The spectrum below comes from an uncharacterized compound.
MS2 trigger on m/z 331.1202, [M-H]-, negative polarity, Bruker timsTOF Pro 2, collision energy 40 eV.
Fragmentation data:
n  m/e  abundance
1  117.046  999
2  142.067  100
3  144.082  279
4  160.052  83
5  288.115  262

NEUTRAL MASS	332.1273
FORMULA	C19H16N4O2
SMILES	c1cc(NC(=O)Cc2c[nH]c3cccc(C)c23)ccc1-c1nnco1
